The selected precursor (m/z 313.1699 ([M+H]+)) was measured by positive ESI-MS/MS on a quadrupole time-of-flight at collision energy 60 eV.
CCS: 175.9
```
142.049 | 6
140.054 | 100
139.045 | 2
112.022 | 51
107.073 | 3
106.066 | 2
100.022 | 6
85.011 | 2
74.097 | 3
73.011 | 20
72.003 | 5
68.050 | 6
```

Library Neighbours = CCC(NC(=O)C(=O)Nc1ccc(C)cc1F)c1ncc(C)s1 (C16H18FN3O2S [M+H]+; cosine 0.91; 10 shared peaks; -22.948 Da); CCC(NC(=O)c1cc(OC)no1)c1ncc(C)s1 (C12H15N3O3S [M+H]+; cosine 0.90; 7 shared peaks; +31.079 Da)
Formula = C14H24N4O2S
Fragments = 140.054 C7H10NS+; 112.022 C5H6NS+; 100.022 C4H6NS+
Smiles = N(CC(C)C)C(=O)CNC(=O)NC(CC)c1nc(C)cs1
